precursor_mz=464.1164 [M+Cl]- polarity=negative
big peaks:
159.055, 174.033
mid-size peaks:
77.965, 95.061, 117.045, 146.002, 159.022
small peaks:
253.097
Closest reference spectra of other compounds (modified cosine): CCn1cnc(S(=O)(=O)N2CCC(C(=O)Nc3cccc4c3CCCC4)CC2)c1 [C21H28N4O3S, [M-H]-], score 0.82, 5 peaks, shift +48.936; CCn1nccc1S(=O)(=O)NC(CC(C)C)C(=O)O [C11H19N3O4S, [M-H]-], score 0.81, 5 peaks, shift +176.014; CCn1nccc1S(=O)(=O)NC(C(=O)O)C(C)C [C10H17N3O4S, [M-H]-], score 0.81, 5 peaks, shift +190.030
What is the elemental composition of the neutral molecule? C20H23N5O4S
Double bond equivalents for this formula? 12
SMILES: CCn1cnc(S(=O)(=O)N2CCC(C(=O)Nc3cccc(-c4ccno4)c3)CC2)c1
Compound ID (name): 1-[(1-ETHYL-1H-IMIDAZOL-4-YL)SULFONYL]-N-[3-(1,2-OXAZOL-5-YL)PHENYL]PIPERIDINE-4-CARBOXAMIDE
Which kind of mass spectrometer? Orbitrap ID-X
CE: NCE 60
